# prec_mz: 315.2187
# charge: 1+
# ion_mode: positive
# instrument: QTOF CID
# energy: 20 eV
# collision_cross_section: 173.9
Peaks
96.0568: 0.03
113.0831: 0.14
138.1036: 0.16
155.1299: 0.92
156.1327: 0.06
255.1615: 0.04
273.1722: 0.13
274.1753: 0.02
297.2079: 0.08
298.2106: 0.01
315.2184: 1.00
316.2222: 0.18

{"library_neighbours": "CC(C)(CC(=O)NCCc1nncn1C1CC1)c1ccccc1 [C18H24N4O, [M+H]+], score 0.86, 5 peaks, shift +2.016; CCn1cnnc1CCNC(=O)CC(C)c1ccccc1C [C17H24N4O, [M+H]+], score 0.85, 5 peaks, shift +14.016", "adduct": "[M+H]+", "formula": "C18H26N4O", "neutral_losses": "H2O (water) to 297.2079, C3H6 (propene) to 273.1722", "rdbe": "8", "smiles": "CCc1ccc(CCC(=O)NCCc2nncn2C(C)C)cc1"}
